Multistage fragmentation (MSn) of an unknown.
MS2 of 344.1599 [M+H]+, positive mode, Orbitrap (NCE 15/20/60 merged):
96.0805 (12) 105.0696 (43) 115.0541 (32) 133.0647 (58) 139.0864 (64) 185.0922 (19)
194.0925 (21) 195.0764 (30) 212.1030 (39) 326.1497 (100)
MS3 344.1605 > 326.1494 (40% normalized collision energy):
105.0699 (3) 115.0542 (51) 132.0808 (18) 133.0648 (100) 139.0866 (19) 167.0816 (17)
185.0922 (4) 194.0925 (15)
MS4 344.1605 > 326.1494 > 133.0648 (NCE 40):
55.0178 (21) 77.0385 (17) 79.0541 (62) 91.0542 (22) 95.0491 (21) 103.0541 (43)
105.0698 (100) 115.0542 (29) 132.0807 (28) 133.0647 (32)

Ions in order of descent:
C18H22N3O4+ -(H2O)-> C18H20N3O3+ -(C9H11N3O2)-> C9H9O+
{"formula": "C18H21N3O4", "smiles": "O=C(CN1C(=O)NC2(CCCC2)C1=O)NC1c2ccccc2CC1O"}
